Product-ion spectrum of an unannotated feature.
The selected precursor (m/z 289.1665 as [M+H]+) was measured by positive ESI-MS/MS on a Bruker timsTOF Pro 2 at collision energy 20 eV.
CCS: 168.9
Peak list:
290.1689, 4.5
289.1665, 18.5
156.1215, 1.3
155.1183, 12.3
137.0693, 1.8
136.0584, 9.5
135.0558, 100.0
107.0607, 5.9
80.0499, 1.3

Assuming [M+H]+, subtracting the adduct gives 289.1665 - 1.0073 = 288.1592 Da for the neutral.
Candidate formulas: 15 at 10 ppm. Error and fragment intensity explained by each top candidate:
C12H21FN4O3 -1.9 ppm, 14%
C15H20N4O2 +2.1 ppm, 87%
C10H21ClN8 +5.0 ppm, 78%
C8H17FN10O +7.4 ppm, 87%
Equal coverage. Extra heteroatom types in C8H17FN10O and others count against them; C15H20N4O2 stands (+2.1 ppm, RDBE 8).
Formulas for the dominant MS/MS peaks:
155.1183 C8H15N2O+, loss of C7H6N2O
135.0558 C7H7N2O+, loss of C8H14N2O
107.0607 C6H7N2+, loss of C9H14N2O2
Fragment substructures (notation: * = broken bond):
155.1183 *N1CCCC2C(=O)N(C)CC21
135.0558 *C(=O)c1c[nH]nc1C1CC1
107.0607 *c1c[nH]nc1C1CC1
This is (4aR,7aS)-1-(3-cyclopropyl-1H-pyrazole-4-carbonyl)-6-methyl-octahydro-1H-pyrrolo[3,4-b]pyridin-5-one (C15H20N4O2): CN1CC2C(CCCN2C(=O)c2c[nH]nc2C2CC2)C1=O
Stereochemistry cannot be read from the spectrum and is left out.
